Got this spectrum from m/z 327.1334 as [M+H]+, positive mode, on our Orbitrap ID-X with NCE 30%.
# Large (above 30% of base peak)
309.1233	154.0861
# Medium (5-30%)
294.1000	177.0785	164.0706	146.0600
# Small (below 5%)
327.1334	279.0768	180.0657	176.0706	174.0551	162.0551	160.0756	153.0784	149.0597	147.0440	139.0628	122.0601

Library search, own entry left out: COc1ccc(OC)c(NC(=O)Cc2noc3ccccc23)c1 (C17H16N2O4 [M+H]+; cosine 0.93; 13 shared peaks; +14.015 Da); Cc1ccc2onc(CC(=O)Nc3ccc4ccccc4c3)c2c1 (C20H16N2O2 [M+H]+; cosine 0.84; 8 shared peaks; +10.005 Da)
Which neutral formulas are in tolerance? C18H18N2O4 (-1.6 ppm), C9H20FN6O4P (-2.0 ppm), C10H20ClFN6O3 (-2.5 ppm), C18H21ClF2O (+3.8 ppm); 27 CHNOPSFCl formulas within 5 ppm
Formula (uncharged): C18H18N2O4
Ring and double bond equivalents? 11
